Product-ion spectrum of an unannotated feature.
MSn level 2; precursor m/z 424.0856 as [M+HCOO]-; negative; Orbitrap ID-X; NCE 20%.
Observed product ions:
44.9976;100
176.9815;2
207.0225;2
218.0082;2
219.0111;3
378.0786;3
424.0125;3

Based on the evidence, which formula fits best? C16H18ClN5O2S. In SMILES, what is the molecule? Cc1cnc2n(c1=O)C(CC(=O)N1CC(Cn3cc(Cl)cn3)C1)CS2.
